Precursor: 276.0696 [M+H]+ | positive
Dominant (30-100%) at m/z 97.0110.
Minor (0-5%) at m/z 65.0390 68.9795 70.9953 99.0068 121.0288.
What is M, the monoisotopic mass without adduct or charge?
275.0616
Possible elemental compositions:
C14H13NO3S (+2.6 ppm), C10H13NO8 (-6.5 ppm), C9H13F4NO2S (+7.3 ppm), C6H12ClF2N5O3 (+9.6 ppm), C11H17NO3S2 (-9.7 ppm); 33 CHNOPSFCl formulas within 10 ppm
MolecularFormula:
C14H13NO3S
Enter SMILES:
CN(Cc1ccsc1)C(=O)c1ccc(C(=O)O)cc1
Instrument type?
Bruker timsTOF Pro 2
Energy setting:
60 eV
CCS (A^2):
163.3
